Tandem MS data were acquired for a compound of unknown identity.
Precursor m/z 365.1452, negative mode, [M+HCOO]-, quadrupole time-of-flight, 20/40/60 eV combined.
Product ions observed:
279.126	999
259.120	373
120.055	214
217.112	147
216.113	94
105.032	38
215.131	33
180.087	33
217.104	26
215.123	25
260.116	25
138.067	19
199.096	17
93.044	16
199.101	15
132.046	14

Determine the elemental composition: C13H19F3N4O2. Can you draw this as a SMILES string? NC(=O)CC1(O)CCCN(Cc2nccn2CC(F)(F)F)C1.
